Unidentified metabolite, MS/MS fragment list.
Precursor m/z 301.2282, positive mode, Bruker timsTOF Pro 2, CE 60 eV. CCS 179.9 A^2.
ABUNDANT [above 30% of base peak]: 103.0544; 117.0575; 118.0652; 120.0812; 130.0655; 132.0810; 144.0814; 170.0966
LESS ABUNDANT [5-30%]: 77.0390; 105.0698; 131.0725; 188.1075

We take [M+H]+, so the intact neutral weighs 301.2282 - 1.0073 = 300.2209 Da.
A 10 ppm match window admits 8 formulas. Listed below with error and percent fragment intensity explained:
C19H28N2O +2.5 ppm, 100%
C9H26F2N8O +3.9 ppm, 16%
C14H28F4N2 +6.9 ppm, 4%
C12H25FN8 +7.7 ppm, 35%
The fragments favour C19H28N2O (+2.5 ppm; RDBE 7).
Main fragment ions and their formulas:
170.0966 C12H12N+, loss of C7H17NO
144.0814 C10H10N+, loss of C9H19NO
132.0810 C9H10N+, loss of C10H19NO
130.0655 C9H8N+, loss of C10H21NO
120.0812 C8H10N+, loss of C11H19NO
Assigned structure CC(NCC1CCCCC1)c1cccc(N2CCCC2=O)c1; molecular formula C19H28N2O.
